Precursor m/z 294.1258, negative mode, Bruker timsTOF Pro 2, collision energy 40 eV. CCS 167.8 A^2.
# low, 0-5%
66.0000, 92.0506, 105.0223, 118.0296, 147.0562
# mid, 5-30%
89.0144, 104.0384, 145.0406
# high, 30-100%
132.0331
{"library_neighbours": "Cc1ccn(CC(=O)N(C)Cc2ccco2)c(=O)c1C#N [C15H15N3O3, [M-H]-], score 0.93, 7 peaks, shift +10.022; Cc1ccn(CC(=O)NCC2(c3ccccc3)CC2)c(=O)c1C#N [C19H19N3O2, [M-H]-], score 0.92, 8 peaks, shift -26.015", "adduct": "[M-H]-", "neutral_mass": "295.1321", "candidate_formulas": "C14H18FN3O3 (-0.5 ppm), C15H22NO3P (-2.2 ppm), C17H17N3O2 (+3.4 ppm); 22 CHNOPSFCl formulas within 10 ppm", "formula": "C17H17N3O2", "precursor_ion": "C17H16N3O2-", "fragments": "145.0406 C8H5N2O-; 132.0331 C7H4N2O-; 89.0144 C5HN2-", "smiles": "Cc1cccc(CNC(=O)Cn2ccc(C)c(C#N)c2=O)c1"}
